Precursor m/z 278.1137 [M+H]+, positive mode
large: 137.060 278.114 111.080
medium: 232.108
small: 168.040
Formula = C13H15N3O4
Precursor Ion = C13H16N3O4+
Fragments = 232.108 C12H14N3O2+; 137.060 C8H9O2+; 111.080 C7H11O+
Smiles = Cc1oc(C)c(C(=O)Nc2cnn(CC(=O)O)c2)c1C
Instrument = Orbitrap ID-X
Collision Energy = 20% (normalized)
